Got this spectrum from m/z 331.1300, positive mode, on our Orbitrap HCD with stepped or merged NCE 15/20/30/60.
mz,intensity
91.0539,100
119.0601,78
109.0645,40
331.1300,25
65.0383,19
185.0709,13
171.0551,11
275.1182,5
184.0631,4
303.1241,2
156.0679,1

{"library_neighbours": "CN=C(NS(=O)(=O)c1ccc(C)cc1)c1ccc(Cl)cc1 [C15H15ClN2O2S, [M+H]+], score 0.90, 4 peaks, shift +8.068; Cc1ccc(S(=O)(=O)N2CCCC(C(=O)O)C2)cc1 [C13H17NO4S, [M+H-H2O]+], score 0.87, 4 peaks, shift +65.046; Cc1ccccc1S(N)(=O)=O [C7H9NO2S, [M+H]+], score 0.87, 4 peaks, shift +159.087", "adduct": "[M+H]+", "neutral_mass": "330.1229", "candidate_formulas": "C14H19FN2O6 (0.0 ppm), C18H14N6O (-0.6 ppm), C10H24ClN4O4P (+1.1 ppm), C15H23FN2OS2 (-2.6 ppm); 30 CHNOPSFCl formulas within 5 ppm", "formula": "C18H14N6O", "fragments": "171.0551 C10H7N2O+; 91.0539 C7H7+", "smiles": "Cc1ccc(-n2nnc(C(=O)Nc3cccc4ncccc34)n2)cc1"}
